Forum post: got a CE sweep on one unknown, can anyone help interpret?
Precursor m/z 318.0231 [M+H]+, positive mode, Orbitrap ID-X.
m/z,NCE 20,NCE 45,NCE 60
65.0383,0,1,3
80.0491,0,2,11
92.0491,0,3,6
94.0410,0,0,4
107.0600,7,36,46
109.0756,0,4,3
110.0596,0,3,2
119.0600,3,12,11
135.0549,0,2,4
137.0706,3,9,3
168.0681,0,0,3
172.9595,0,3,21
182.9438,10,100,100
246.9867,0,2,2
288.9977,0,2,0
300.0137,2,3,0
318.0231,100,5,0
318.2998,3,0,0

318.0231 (C14H13BrN3O+) dominates at low energy and 182.9438 (C7H4BrO+) at high energy.
Fragments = 182.9438 C7H4BrO+; 119.0600 C7H7N2+; 107.0600 C6H7N2+
Formula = C14H12BrN3O
Smiles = C1CN(C(=O)c2cccc(Br)c2)Cc2cncnc21
